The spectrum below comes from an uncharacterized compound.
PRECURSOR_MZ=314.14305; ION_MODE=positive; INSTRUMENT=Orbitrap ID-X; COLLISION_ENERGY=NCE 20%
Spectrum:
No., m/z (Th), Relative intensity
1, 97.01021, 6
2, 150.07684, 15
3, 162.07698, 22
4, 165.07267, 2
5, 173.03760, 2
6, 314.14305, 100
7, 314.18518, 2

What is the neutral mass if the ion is [M+H]+? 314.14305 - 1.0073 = 313.1358 Da.
15 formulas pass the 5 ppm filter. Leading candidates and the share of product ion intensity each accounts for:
C16H19N5S -1.1 ppm, 95%
C17H25Cl2N -2.0 ppm, 0%
C13H17F2N5O2 +2.4 ppm, 78%
C15H23NO4S +3.2 ppm, 18%
C13H20FN5OS -4.7 ppm, 95%
Coverage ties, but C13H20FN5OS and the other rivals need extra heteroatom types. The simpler C16H19N5S is right (-1.1 ppm; RDBE 10).
Which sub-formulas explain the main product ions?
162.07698 C7H8N5+, loss of C9H12S
150.07684 C6H8N5+, loss of C10H12S
97.01021 C5H5S+, loss of C11H15N5
Fragment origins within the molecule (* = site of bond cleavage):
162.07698 *CNc1ncnc2c1ncn2C
150.07684 *Nc1ncnc2c1ncn2C
With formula C16H19N5S, the structure that explains the spectrum is Cn1cnc2c(NCC3(c4ccsc4)CCCC3)ncnc21.
